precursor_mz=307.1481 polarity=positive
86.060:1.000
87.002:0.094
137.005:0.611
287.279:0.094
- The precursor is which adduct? [M+H]+
- Candidate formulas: C9H22N8S2 (-0.2 ppm), C16H22N2O2S (+2.0 ppm), C9H19FN8OS (+7.1 ppm); 33 CHNOPSFCl formulas within 10 ppm
- Based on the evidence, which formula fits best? C16H22N2O2S
- Fragment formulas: 137.005 C7H5OS+; 86.060 C4H8NO+
- Output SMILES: CC(C)=CCSc1ccccc1C(=O)NCCCC(N)=O
- Molecule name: 4-({2-[(3-methylbut-2-en-1-yl)sulfanyl]phenyl}formamido)butanamide
- MS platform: Bruker timsTOF Pro 2
- CE: 40 eV
- CCS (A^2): 165.1
